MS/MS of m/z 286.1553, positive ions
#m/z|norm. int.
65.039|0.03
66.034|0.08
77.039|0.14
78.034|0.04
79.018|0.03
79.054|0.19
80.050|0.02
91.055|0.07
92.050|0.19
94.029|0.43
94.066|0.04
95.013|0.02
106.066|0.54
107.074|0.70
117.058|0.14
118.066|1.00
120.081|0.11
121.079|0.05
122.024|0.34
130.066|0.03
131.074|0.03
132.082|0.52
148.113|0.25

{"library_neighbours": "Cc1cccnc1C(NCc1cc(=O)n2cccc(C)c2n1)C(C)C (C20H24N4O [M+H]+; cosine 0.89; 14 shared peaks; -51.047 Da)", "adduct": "[M+H]+", "neutral_mass": "285.1477", "candidate_formulas": "C16H19N3O2 (+1.0 ppm), C10H25Cl2N5 (-2.4 ppm), C14H24NO3P (-4.8 ppm); 22 CHNOPSFCl formulas within 10 ppm", "formula": "C16H19N3O2", "smiles": "Cc1cccnc1C(NC(=O)c1ccc(O)nc1)C(C)C", "instrument": "Bruker timsTOF Pro 2", "collision_energy": "60 eV", "ccs": "168.3"}
